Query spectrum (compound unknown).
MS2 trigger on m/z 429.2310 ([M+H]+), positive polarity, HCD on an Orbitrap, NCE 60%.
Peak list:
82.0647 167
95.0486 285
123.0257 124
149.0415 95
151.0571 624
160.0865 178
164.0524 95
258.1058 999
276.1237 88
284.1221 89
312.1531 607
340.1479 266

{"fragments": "312.1531 C18H22N3S+, 258.1058 C14H16N3S+, 151.0571 C9H11S+", "formula": "C23H32N4O2S", "rdbe": "10", "groups": "amide; methoxy; aniline nitrogen; benzene ring; piperidine", "smiles": "COCCCNC(=O)C1CCN(c2ccc(Sc3ccc(C(C)C)cc3)nn2)CC1", "name": "N-(3-METHOXYPROPYL)-1-(6-{[4-(PROPAN-2-YL)PHENYL]SULFANYL}PYRIDAZIN-3-YL)PIPERIDINE-4-CARBOXAMIDE"}
